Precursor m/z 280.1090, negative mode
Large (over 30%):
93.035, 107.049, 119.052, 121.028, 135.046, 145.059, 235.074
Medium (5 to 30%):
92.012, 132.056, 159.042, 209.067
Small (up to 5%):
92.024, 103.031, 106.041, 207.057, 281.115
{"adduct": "[M-H]-", "candidate_formulas": "C16H15N3O2 (-0.5 ppm), C8H17ClFN7O (-1.6 ppm), C8H19N5O4S (+1.8 ppm), C11H18F3N3S (-3.8 ppm); 23 CHNOPSFCl formulas within 10 ppm", "formula": "C16H15N3O2", "groups": "phenol, nitrile, benzene ring, pyridine, morpholine", "smiles": "N#Cc1cccc(N2CCOC(c3cccc(O)c3)C2)n1", "instrument": "Bruker timsTOF Pro 2", "collision_energy": "40 eV", "ccs": "187.7"}
